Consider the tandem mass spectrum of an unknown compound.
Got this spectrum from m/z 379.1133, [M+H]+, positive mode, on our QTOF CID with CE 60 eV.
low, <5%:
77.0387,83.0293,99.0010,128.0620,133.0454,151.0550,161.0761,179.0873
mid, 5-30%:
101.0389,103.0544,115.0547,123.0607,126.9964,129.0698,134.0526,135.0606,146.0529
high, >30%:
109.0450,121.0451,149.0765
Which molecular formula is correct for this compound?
C18H19FN2O4S
Identify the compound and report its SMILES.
s1cc(C(=O)OCC)nc1NC(=O)C1(c2ccc(F)cc2)CCOCC1
